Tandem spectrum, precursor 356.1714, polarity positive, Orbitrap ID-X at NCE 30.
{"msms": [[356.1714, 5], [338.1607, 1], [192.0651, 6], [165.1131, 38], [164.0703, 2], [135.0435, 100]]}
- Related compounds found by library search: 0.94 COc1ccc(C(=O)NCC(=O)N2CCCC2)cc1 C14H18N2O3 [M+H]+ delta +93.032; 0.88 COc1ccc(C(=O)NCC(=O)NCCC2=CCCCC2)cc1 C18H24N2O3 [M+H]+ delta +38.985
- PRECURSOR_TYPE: [M+H]+
- MONOISOTOPIC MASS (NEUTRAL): 355.1644
- Formulas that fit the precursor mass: C10H22F5N5O3 (-0.4 ppm), C18H21N5O3 (-0.9 ppm), C10H25N7O5S (+0.9 ppm), C11H27ClN7O2P (-3.1 ppm), C11H26FN7OS2 (+4.8 ppm); 23 CHNOPSFCl formulas within 5 ppm
- Formula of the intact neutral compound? C18H21N5O3
- Interpret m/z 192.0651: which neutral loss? C8H12N4
- Write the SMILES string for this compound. C(=O)(CNC(=O)c1ccccc1OC)N1CCn2c(nnc2C2CC2)C1
